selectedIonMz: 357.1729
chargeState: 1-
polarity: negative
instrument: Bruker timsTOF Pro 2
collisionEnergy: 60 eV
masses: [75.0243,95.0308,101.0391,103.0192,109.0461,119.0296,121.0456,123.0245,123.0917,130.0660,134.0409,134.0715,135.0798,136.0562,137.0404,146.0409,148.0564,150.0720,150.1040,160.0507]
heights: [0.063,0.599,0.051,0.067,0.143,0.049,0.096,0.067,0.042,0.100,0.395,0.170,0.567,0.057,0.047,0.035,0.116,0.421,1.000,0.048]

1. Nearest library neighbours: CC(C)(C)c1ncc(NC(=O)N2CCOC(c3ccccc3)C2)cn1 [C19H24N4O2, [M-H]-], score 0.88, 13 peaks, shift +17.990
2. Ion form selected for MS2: [M-H]-
3. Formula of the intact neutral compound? C19H23FN4O2
4. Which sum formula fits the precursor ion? C19H22FN4O2-
5. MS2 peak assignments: 150.1040 C8H12N3-; 135.0798 C9H11O-; 95.0308 C6H4F-
6. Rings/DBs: 10
7. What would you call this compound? N-(2-tert-butylpyrimidin-5-yl)-2-(3-fluorophenyl)morpholine-4-carboxamide
8. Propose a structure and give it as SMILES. CC(C)(C)c1ncc(NC(=O)N2CCOC(c3cccc(F)c3)C2)cn1
